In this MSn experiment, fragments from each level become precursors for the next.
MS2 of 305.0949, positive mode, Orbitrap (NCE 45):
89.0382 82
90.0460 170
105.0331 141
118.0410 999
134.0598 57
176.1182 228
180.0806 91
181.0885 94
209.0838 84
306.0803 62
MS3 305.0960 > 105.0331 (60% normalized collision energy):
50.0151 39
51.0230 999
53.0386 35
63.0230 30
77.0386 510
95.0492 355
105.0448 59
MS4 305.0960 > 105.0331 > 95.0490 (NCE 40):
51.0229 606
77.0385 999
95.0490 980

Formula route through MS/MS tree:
C15H17N2O3S+ -(C8H12N2O2S)-> C7H5O+
Adduct: [M+H]+
Formula: C15H16N2O3S
Smiles: CS(=O)(=O)c1ccc(NCc2ccc(C(N)=O)cc2)cc1
